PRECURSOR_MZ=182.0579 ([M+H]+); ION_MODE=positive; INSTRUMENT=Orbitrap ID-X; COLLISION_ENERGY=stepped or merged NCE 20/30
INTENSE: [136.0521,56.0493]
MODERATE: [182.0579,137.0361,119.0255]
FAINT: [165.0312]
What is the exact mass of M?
181.0504
Identify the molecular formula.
C5H12NO4P
Major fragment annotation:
165.0312 C5H10O4P+; 137.0361 C4H10O3P+; 136.0521 C4H11NO2P+; 119.0255 C4H8O2P+; 56.0493 C3H6N+
Biosynthesis-based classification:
Amino acids and Peptides; Small peptides
Present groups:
carboxylic acid, primary amine
Molecular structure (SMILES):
CP(=O)(O)CCC(N)C(=O)O
Can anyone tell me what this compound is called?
Phosphinothricin
